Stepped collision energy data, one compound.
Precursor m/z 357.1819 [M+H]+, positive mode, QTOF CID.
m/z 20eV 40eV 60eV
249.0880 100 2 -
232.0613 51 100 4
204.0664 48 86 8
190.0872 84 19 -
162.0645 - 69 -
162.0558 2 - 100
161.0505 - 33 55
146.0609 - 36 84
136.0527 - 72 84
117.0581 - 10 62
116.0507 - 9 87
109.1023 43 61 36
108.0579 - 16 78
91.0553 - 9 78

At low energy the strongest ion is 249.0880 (C12H13N2O4+), but at high energy 162.0558 (C9H8NO2+) outgrows it.
FRAGMENTS	249.0880 C12H13N2O4+, 232.0613 C12H10NO4+, 204.0664 C11H10NO3+, 190.0872 C11H12NO2+, 162.0558 C9H8NO2+, 146.0609 C9H8NO+, 136.0527 C8H8O2+, 117.0581 C8H7N+
FORMULA	C20H24N2O4
SMILES	COc1ccc(OC)c(-c2cc(C(=O)NCC3(C4CC4)CCC3)no2)c1
